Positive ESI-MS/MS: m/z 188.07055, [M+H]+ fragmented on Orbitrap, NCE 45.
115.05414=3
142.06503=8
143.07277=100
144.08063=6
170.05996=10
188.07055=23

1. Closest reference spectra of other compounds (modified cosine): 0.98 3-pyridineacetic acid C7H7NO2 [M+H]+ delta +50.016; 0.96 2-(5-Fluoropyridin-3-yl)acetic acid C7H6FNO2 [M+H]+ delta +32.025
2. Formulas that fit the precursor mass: C11H9NO2 (-0.3 ppm), C6H10ClN5 (+4.3 ppm)
3. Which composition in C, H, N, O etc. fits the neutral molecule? C11H9NO2
4. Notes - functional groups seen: carboxylic acid, benzene ring, pyridine
5. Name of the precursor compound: 2-(isoquinolin-4-yl)acetic acid
6. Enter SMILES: O=C(O)Cc1cncc2ccccc12
